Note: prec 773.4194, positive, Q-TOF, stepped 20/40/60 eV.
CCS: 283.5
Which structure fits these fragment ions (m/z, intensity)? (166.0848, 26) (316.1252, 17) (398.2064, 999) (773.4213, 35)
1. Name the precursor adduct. [2M+Na]+
2. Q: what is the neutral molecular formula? C20H29N3O4
3. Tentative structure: C1CC(CC(=O)O)CN(C(=O)NCc2ccc(OC3CCCCC3)nc2)C1
4. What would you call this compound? 2-[1-({[6-(cyclohexyloxy)pyridin-3-yl]methyl}carbamoyl)piperidin-3-yl]acetic acid
